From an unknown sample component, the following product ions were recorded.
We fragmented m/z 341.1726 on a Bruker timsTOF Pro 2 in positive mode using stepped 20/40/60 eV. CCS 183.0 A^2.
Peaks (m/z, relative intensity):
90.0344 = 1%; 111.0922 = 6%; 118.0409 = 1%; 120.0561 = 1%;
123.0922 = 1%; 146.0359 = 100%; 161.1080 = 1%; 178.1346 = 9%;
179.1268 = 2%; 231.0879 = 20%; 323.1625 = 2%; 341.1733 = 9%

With [M+H]+ as the ion type, we get M = 341.1726 - 1.0073 = 340.1653.
Mass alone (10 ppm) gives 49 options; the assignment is C17H20N6O2, error +1.6 ppm, RDBE 11.
Formulas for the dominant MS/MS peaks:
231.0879 C11H11N4O2+, loss of C6H10N2
178.1346 C10H16N3+, loss of C7H5N3O2
146.0359 C7H4N3O+, loss of C10H17N3O
111.0922 C6H11N2+, loss of C11H10N4O2
Observed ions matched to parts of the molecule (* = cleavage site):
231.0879 *C1OCCC1NC(=O)c1cnn2ncccc12
146.0359 *C(=O)c1cnn2ncccc12
111.0922 *c1c(C)nn(C)c1C
The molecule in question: N-[(2R,3S)-2-(1,3,5-trimethyl-1H-pyrazol-4-yl)oxolan-3-yl]pyrazolo[1,5-b]pyridazine-3-carboxamide (C17H20N6O2), SMILES Cc1nn(C)c(C)c1C1OCCC1NC(=O)c1cnn2ncccc12.
